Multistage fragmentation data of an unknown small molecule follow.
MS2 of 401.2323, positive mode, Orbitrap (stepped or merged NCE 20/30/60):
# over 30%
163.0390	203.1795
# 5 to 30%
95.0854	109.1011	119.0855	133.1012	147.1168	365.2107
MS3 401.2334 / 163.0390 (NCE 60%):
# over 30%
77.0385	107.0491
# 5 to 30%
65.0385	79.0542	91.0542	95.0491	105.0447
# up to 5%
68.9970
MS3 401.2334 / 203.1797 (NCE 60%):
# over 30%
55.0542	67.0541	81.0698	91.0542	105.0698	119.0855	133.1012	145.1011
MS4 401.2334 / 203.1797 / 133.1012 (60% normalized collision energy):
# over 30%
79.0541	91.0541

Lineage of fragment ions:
C24H33O5+, minus C15H26O2 gives C9H7O3+
C24H33O5+, minus C9H10O5 gives C15H23+, minus C5H10 gives C10H13+
Q: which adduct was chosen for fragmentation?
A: [M+H]+
Q: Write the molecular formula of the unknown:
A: C24H32O5
Q: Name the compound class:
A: Phenylpropanoids and polyketides > Coumarins and derivatives
Q: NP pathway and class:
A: Shikimates and Phenylpropanoids / Coumarins
Q: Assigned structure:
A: CC1(O)CCC2C(C)(C)C(O)CCC2(C)C1COc1ccc2ccc(=O)oc2c1
Q: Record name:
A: 7-[(2,6-dihydroxy-2,5,5,8a-tetramethyl-3,4,4a,6,7,8-hexahydro-1H-naphthalen-1-yl)methoxy]chromen-2-one
Q: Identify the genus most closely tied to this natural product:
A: Ferula
